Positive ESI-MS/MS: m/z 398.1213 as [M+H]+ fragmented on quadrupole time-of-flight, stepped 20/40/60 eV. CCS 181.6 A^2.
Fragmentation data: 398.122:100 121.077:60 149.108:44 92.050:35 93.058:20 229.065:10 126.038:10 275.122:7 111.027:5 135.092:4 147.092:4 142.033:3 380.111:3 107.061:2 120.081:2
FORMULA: C17H23N3O4S2
NAME: N-(1-{5-[(3-hydroxypropyl)[(pyridin-2-yl)methyl]sulfamoyl]thiophen-2-yl}ethyl)acetamide
SMILES: CC(=O)NC(C)c1ccc(S(=O)(=O)N(CCCO)Cc2ccccn2)s1
